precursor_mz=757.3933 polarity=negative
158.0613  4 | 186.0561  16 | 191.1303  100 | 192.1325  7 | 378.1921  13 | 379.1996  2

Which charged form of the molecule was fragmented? [2M-H]-
Neutral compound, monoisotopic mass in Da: 379.2008
Based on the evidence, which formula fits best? C21H25N5O2
Main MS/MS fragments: 378.1921 C21H24N5O2-; 191.1303 C10H15N4-; 186.0561 C11H8NO2-; 158.0613 C10H8NO-
Putative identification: 1-[3-(5-cyclopropyl-1H-1,2,4-triazol-3-yl)piperidin-1-yl]-2-(5-methoxy-1H-indol-3-yl)ethan-1-one
Best-matching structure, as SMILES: COc1ccc2[nH]cc(CC(=O)N3CCCC(c4n[nH]c(C5CC5)n4)C3)c2c1
Which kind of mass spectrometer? Bruker timsTOF Pro 2
Collision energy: 60 eV
CCS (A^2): 277.0
